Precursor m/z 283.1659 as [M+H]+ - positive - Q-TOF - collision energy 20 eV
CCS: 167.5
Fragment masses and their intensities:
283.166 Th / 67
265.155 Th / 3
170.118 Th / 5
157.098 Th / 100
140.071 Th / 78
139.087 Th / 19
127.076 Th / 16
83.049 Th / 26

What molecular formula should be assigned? C14H22N2O4. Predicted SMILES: O=C(CC1CCOCC1)NCCN1C(=O)CCCC1=O.
